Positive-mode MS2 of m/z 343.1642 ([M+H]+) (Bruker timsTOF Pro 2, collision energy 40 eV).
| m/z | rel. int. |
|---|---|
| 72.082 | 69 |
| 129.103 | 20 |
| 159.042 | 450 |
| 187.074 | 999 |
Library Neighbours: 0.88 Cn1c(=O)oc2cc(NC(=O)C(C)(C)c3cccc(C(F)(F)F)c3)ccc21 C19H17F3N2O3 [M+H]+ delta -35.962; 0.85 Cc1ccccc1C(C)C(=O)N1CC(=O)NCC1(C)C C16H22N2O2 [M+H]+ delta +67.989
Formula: C17H21F3N2O2
Precursor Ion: C17H22F3N2O2+
Smiles: CC(C)(C(=O)NCC(=O)N1CCCC1)c1cccc(C(F)(F)F)c1
